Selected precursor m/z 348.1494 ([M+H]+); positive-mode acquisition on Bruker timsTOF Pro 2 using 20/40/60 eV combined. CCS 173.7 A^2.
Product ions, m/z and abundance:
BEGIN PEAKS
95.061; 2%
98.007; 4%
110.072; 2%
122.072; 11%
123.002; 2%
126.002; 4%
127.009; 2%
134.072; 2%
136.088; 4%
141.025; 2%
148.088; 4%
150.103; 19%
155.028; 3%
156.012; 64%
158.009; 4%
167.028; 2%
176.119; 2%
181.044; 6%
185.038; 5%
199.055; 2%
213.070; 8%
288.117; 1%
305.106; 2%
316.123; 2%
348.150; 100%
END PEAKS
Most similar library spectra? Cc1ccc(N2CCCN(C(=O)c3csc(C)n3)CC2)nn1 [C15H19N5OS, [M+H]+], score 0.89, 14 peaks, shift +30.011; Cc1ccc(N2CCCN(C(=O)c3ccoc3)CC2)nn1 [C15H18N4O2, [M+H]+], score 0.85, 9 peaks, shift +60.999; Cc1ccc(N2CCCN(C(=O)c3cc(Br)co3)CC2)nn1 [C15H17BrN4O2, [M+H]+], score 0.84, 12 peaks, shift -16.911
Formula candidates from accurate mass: C11H24F2N3O5P (-0.1 ppm), C8H23ClFN9OS (+0.7 ppm), C10H27Cl2N7S (-1.3 ppm), C16H21N5O2S (+1.5 ppm), C8H17F4N9O2 (-5.8 ppm); 63 CHNOPSFCl formulas within 10 ppm
Empirical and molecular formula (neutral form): C16H21N5O2S
What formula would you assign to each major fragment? 213.070 C9H13N2O2S+, 181.044 C8H9N2OS+, 156.012 C6H6NO2S+, 150.103 C8H12N3+, 148.088 C8H10N3+, 136.088 C7H10N3+, 126.002 C5H4NOS+, 122.072 C6H8N3+
Deduced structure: COCc1nc(C(=O)N2CCCN(c3ccc(C)nn3)CC2)cs1
Substance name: 1-[2-(methoxymethyl)-1,3-thiazole-4-carbonyl]-4-(6-methylpyridazin-3-yl)-1,4-diazepane
